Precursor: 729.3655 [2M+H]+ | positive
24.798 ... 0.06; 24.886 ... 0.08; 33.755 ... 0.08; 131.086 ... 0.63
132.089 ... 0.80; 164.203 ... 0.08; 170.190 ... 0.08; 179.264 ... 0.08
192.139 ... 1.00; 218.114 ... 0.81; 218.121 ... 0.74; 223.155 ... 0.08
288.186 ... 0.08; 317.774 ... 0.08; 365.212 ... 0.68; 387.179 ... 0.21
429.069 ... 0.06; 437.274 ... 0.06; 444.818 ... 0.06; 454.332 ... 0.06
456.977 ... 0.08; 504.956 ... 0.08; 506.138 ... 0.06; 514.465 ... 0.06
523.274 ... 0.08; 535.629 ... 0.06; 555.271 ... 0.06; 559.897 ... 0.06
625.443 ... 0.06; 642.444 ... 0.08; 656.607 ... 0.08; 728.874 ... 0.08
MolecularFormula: C22H24N2O3. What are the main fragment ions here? 192.139 C12H18NO+; 132.089 C5H12N2O2+; 131.086 C10H11+. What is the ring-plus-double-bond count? 12. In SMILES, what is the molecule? O=C(NCc1coc2ccccc12)N1CCOC(CCc2ccccc2)C1. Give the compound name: N-[(1-benzofuran-3-yl)methyl]-2-(2-phenylethyl)morpholine-4-carboxamide. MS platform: Bruker timsTOF Pro 2. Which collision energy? 60 eV. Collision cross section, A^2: 251.4.
